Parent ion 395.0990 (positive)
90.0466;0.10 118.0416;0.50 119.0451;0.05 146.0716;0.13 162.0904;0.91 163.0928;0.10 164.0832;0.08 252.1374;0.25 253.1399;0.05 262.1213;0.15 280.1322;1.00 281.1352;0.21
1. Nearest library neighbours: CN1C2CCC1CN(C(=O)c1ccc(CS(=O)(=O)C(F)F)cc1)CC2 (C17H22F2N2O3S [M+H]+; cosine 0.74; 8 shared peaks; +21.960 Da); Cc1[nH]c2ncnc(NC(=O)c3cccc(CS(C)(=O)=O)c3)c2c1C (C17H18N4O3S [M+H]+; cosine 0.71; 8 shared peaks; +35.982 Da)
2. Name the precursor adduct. [M+H]+
3. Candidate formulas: C19H20ClFN2O2S (-0.2 ppm), C12H19F5N4OS2 (-0.8 ppm), C17H16F2N4O3S (+1.5 ppm), C19H23ClN2OS2 (-5.9 ppm); 191 CHNOPSFCl formulas within 10 ppm
4. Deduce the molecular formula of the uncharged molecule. C17H16F2N4O3S
5. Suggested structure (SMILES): Cc1[nH]c2ncnc(NC(=O)c3ccc(CS(=O)(=O)C(F)F)cc3)c2c1C
6. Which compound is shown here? 4-(difluoromethanesulfonylmethyl)-N-{5,6-dimethyl-7H-pyrrolo[2,3-d]pyrimidin-4-yl}benzamide
7. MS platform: Bruker timsTOF Pro 2
8. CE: 40 eV
9. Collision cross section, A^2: 194.1
